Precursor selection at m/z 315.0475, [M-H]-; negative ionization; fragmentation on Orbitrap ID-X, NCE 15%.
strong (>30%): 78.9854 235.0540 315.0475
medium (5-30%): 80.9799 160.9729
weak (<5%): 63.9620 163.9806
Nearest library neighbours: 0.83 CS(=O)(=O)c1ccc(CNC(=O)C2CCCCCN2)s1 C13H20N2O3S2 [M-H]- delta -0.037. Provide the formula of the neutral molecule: C12H16N2O4S2. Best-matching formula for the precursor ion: C12H15N2O4S2-. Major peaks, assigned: 235.0540 C11H11N2O2S-, 160.9729 C5H5O2S2-, 80.9799 C4HS-, 78.9854 CH3O2S-. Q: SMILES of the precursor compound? CS(=O)(=O)c1cc(C(=O)NCC(=O)N2CCCC2)cs1.
